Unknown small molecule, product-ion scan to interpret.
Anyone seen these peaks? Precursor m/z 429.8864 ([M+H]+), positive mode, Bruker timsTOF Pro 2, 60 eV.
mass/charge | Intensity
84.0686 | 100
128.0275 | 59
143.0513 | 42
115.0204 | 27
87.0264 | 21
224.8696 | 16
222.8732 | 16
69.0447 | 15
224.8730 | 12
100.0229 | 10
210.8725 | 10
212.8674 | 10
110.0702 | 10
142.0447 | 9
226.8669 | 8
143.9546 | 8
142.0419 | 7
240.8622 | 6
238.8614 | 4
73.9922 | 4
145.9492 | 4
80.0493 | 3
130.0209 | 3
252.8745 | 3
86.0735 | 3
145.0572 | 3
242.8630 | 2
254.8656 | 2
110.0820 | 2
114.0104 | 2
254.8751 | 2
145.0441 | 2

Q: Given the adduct [M+H]+, what is the neutral mass? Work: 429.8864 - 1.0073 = 428.8791 Da.
Elemental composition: C11H10BrCl2N3O2S2, +3.8 ppm, RDBE 7.
Peak-by-peak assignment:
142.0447 C5H8N3S+, loss of C6H3BrCl2O2S
128.0275 C4H6N3S+, loss of C7H5BrCl2O2S
Formula C11H10BrCl2N3O2S2 - structure CC(C)c1nnc(NS(=O)(=O)c2cc(Br)c(Cl)cc2Cl)s1.
